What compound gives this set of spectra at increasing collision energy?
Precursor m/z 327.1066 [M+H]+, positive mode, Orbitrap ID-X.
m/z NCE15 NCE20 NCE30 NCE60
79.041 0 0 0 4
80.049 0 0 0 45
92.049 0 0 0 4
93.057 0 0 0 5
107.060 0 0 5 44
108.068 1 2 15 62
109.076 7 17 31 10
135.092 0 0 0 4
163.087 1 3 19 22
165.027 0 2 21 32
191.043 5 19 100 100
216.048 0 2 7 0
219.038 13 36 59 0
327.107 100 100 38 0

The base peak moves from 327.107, C14H14F3N4O2+, at the lowest energy to 191.043, C7H6F3N2O+, at the highest.
{"fragments": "191.043 C7H6F3N2O+, 165.027 C5H4F3N2O+, 163.087 C9H11N2O+, 109.076 C6H9N2+, 108.068 C6H8N2+, 107.060 C6H7N2+, 80.049 C5H6N+", "formula": "C14H13F3N4O2", "smiles": "CC(C(=O)NCc1ccncc1)n1nc(C(F)(F)F)ccc1=O"}
